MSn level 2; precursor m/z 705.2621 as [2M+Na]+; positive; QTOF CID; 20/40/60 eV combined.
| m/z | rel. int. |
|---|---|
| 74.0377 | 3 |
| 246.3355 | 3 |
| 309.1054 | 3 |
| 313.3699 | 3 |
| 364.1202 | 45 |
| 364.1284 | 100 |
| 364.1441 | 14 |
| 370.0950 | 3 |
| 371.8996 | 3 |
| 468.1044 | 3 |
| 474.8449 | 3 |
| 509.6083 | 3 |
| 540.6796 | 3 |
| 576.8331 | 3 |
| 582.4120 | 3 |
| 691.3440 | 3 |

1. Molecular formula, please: C16H18F3N3O2
2. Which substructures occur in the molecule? amide, pyridine, trifluoromethyl
3. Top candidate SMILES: CCCCN(CC(F)(F)F)C(=O)c1coc(-c2ccnc(C)c2)n1
